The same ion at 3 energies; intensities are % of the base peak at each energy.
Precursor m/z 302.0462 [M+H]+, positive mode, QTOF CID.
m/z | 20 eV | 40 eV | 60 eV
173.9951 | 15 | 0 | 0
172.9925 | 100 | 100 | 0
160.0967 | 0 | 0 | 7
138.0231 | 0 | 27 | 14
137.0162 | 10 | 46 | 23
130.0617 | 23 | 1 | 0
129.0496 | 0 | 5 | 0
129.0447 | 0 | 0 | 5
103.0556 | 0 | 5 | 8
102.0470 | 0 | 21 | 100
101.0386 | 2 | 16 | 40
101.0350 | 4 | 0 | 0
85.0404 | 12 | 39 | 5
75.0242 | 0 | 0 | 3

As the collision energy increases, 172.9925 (C8H7Cl2+) gives way to 102.0470 (C8H6+) as the dominant ion.
Q: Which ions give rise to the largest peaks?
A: 172.9925 C8H7Cl2+, 138.0231 C8H7Cl+, 137.0162 C8H6Cl+, 130.0617 C4H8N3O2+, 102.0470 C8H6+, 101.0386 C8H5+, 85.0404 C3H5N2O+
Q: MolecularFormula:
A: C12H13Cl2N3O2
Q: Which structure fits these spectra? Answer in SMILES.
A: N1CC(C(=O)NC(C)c2ccc(Cl)c(Cl)c2)NC1=O
Q: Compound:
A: N-[1-(3,4-dichlorophenyl)ethyl]-2-oxoimidazolidine-4-carboxamide
